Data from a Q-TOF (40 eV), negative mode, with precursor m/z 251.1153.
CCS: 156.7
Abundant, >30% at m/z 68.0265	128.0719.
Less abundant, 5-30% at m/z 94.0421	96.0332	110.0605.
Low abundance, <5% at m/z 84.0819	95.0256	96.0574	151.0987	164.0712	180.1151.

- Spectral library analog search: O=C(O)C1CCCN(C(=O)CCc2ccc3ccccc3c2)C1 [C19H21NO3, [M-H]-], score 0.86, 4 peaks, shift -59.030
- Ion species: [M-H]-
- What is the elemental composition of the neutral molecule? C11H16N4O3
- Note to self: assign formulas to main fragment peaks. 128.0719 C6H10NO2-, 94.0421 C4H4N3-, 68.0265 C2H2N3-
- Elucidated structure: CC(C(=O)N1CCCCC1C(=O)O)n1cncn1
- State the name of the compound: 1-[2-(1H-1,2,4-triazol-1-yl)propanoyl]piperidine-2-carboxylic acid
